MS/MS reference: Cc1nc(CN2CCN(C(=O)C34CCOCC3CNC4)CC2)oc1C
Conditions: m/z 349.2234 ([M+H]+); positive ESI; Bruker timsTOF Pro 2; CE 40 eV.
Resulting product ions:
<mz>68.0492 79.0545 82.0654 84.0685 87.0920 94.0662 97.0657 98.0847 99.0925 108.0822 110.0610 126.0923 127.0880 154.0869 196.1449 235.1447</mz>
<h>38 49 119 56 164 41 309 102 485 94 626 999 101 143 686 91</h>
<label>"C4H6N+" "C6H7+" "C5H8N+" "C4H8N2+" "C4H11N2+" "C6H8N+" "C6H9O+" "C5H10N2+" "C5H11N2+" "C7H10N+" "C6H8NO+" "C7H12NO+" "C6H11N2O+" "C8H12NO2+" "C10H18N3O+" "C13H19N2O2+"</label>
Collision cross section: 178.0
